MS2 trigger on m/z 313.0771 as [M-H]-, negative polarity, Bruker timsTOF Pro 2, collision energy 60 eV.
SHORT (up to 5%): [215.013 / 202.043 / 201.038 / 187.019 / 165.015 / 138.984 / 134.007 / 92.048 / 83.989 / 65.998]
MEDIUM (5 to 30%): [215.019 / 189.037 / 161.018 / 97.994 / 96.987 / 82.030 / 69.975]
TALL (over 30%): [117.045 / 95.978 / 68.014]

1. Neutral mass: 314.0837
2. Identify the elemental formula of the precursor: C15H13N4O2S-
3. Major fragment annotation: 202.043 C10H8N3S-, 82.030 C4H4NO-, 68.014 C3H2NO-, 65.998 C3NO-
4. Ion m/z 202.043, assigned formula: C10H8N3S-
5. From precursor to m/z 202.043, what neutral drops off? C5H5NO2
6. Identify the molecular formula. C15H14N4O2S
7. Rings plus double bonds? 11
8. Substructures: amide, thioether, benzene ring, pyrazole
9. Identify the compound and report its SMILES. CSc1cnn(-c2ccccc2)c1NC(=O)Cc1ccon1
